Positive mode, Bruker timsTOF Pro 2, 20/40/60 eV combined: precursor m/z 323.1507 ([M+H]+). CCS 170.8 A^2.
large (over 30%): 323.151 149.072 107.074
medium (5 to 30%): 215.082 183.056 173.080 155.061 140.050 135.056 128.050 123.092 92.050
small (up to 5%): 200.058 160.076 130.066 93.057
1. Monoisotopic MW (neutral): 322.1430
2. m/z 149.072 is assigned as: C8H9N2O+
3. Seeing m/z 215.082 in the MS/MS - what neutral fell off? C6H8N2
4. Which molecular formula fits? C18H18N4O2
5. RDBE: 12
6. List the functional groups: methoxy; urea; benzene ring; pyridine
7. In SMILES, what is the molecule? COc1cc(CNC(=O)NCc2cccnc2)c2ccccc2n1
